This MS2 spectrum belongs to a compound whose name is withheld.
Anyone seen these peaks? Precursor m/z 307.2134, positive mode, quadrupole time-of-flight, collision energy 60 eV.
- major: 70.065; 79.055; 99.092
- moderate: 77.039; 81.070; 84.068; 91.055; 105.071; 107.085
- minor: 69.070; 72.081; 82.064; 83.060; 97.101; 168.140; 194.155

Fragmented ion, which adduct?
[M+H]+
Going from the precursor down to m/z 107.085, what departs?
C8H16N4O2
Provide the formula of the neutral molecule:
C16H26N4O2
How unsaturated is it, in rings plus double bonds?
6
Anyone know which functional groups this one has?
amide; tertiary amine; piperazine
Structure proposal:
C1CCC(CCC(=O)N2CCN(Cc3nnc(C)o3)CC2)C1
